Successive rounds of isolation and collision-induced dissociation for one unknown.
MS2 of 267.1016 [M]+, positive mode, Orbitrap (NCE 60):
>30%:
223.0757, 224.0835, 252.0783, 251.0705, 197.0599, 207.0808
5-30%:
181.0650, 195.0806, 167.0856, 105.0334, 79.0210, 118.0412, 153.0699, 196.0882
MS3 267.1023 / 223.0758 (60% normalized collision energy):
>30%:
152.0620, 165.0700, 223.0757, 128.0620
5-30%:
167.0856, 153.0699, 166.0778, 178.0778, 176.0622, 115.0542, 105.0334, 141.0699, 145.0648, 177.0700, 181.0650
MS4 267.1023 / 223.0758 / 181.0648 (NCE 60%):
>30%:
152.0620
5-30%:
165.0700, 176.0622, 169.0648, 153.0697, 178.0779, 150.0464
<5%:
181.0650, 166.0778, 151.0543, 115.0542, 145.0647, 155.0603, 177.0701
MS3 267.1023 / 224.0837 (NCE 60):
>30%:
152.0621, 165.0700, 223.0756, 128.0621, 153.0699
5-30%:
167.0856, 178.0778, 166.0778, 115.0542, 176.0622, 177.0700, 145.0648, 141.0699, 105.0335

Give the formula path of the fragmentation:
C17H15O3+, minus C2H4O gives C15H11O2+, minus C2H2O gives C13H9O+
C17H15O3+, minus C2H3O gives C15H12O2+
{"formula": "C17H15O3+", "class": "O-methylated flavonoids", "np_class": "Shikimates and Phenylpropanoids > Flavonoids", "smiles": "COc1c(C)c(O)cc2[o+]c(-c3ccccc3)ccc12", "name": "Dracorhodin"}
